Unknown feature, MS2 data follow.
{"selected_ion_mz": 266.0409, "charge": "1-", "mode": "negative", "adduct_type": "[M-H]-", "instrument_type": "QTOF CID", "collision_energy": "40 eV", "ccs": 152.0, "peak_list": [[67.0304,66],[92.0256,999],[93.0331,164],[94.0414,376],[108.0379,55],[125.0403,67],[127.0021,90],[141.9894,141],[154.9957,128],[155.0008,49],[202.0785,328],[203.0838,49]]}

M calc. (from [M-H]-): 266.0409 + 1.0073 = 267.0482 Da
Of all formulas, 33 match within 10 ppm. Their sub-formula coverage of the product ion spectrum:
C11H10FN3O2S +1.5 ppm, 98%
C8H11F2N3O3S -2.8 ppm, 96%
C6H11ClFN7S +4.7 ppm, 83%
C8H8F3N3O4 +5.6 ppm, 83%
Formula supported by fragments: C11H10FN3O2S, +1.5 ppm, RDBE 8.
Assigned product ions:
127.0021 C6H4FS-, loss of C5H5N3O2
108.0379 C7H5F-, loss of C4H4N3O2S
94.0414 C4H4N3-, loss of C7H5FO2S
92.0256 C4H2N3-, loss of C7H7FO2S
Fragment-to-structure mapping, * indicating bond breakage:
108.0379 *c1cccc(F)c1C
94.0414 *Nc1ncccn1
92.0256 *Nc1ncccn1
The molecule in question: 3-fluoro-2-methyl-N-(pyrimidin-2-yl)benzene-1-sulfonamide (C11H10FN3O2S), SMILES Cc1c(F)cccc1S(=O)(=O)Nc1ncccn1.
